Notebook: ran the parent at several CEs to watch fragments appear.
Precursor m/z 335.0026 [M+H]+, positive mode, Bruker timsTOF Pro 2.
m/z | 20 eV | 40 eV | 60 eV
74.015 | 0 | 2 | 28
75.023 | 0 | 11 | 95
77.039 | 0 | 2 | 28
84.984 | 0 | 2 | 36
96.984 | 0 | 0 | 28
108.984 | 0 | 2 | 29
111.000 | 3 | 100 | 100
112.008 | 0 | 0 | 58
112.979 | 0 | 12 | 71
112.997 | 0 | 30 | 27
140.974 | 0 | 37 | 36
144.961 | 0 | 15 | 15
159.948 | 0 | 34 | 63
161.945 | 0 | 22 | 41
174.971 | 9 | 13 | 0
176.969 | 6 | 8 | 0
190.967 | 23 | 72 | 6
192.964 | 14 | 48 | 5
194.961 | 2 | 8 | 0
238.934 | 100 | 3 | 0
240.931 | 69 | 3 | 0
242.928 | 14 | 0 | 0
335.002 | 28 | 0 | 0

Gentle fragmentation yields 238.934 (C7H5Cl2O3S+) as the main ion, while stronger fragmentation makes 111.000 (C6H4Cl+) the main ion.
1. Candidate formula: C12H12Cl2N2O3S
2. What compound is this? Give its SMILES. COc1c(S(=O)(=O)n2nc(C)cc2C)ccc(Cl)c1Cl
3. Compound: 1-(3,4-dichloro-2-methoxybenzenesulfonyl)-3,5-dimethyl-1H-pyrazole
